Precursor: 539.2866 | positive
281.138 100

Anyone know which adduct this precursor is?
[2M+Na]+
Candidate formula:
C14H18N4O
Instrument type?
Bruker timsTOF Pro 2
CE:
20 eV
CCS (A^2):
237.6
